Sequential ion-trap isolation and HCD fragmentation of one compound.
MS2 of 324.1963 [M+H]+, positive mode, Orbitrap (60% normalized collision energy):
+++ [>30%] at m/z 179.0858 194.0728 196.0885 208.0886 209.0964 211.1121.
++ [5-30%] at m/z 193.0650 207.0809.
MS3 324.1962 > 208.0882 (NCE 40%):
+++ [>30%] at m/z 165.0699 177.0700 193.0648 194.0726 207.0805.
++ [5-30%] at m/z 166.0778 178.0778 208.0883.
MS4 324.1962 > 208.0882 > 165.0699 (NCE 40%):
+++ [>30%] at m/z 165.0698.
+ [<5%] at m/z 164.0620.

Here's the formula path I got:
C21H26NO2+ -(C6H14NO)-> C15H12O+ -(C2H3O)-> C13H9+
Best-fit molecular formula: C21H25NO2. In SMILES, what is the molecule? CCCC(=O)N1CCc2c(-c3ccc(OC)cc3)cccc2C1C. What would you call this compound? 1-[5-(4-METHOXYPHENYL)-1-METHYL-1,2,3,4-TETRAHYDROISOQUINOLIN-2-YL]BUTAN-1-ONE.
